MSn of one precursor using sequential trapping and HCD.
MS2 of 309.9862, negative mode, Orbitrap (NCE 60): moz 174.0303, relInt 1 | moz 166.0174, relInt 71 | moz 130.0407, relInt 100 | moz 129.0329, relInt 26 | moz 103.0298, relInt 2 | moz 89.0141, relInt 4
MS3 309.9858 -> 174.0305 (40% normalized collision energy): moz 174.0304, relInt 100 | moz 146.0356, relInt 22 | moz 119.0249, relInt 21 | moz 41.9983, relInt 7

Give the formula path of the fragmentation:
C11H5ClN3O6- -(C3HClO4)-> C8H4N3O2-
What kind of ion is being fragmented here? [M-H]-
Which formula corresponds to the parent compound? C11H6ClN3O6
Output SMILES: N#Cc1cc(NC(=O)C(=O)O)c(Cl)c(NC(=O)C(=O)O)c1
Title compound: Lodoxamide
